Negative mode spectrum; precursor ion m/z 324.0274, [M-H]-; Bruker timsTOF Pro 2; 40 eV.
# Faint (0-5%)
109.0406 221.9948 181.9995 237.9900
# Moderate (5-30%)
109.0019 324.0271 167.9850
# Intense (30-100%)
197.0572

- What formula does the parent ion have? C10H9F3N3O4S-
- Looking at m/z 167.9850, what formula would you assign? C3HF3N3S-
- What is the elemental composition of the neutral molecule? C10H10F3N3O4S
- Unsaturation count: 6
- Any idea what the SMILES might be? COC(=O)C1CCC(C(=O)Nc2nnc(C(F)(F)F)s2)O1
- Name: methyl (2R,5S)-5-{[5-(trifluoromethyl)-1,3,4-thiadiazol-2-yl]carbamoyl}oxolane-2-carboxylate
